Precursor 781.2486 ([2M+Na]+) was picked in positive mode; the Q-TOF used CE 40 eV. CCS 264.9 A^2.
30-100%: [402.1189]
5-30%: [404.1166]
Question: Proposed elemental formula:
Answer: C18H22ClN3O4
Question: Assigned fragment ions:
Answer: 402.1189 C18H22ClN3NaO4+
Question: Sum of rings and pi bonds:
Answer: 9
